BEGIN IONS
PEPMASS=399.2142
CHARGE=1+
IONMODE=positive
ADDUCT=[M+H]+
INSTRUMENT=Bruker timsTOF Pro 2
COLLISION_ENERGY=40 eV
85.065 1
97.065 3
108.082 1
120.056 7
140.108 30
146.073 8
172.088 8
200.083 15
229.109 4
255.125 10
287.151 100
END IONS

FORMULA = C20H26N6O3
SMILES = COC1(c2nc(-c3ccccn3)no2)CCN(C(C)c2nc(C(C)C)no2)CC1
